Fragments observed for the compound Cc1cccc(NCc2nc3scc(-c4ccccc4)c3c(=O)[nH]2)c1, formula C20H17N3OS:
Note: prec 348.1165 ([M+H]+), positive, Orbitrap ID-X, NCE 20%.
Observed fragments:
          mz     Relative          ion
======================================
    120.0806         0.04      C8H10N+
    229.0431         0.03   C12H9N2OS+
    241.0431         0.28   C13H9N2OS+
    331.0898         0.17  C20H15N2OS+
    348.1163         1.00  C20H18N3OS+
